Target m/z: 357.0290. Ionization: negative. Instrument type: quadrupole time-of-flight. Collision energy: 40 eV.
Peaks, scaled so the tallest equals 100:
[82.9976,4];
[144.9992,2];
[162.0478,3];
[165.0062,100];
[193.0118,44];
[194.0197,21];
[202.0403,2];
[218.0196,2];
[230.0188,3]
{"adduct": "[M-H]-", "neutral_mass": "358.0358", "precursor_ion": "C16H10FN4OS2-", "fragments": "194.0197 C8H5FN3S-, 162.0478 C8H5FN3-", "formula": "C16H11FN4OS2", "rdbe": "13", "groups": "thioether; benzene ring; thiophene; aryl fluoride", "smiles": "o1cc(CSc2nnc(-c3ccccc3F)[nH]2)nc1-c1cccs1", "name": "3-(2-fluorophenyl)-5-({[2-(thiophen-2-yl)-1,3-oxazol-4-yl]methyl}sulfanyl)-4H-1,2,4-triazole"}
